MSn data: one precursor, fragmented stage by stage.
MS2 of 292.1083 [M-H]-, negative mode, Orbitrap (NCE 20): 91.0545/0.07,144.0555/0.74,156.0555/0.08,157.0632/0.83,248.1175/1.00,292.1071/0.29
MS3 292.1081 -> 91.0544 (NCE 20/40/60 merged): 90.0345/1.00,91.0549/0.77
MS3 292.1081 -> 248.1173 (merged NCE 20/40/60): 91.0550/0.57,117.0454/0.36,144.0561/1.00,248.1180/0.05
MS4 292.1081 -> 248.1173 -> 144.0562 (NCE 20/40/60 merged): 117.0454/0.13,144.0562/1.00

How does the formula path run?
C17H14N3O2- -(C10H7N3O2)-> C7H7-
What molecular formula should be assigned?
C17H15N3O2
Identify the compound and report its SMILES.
O=C(O)C(Cc1ccccc1)Nc1ncnc2ccccc12
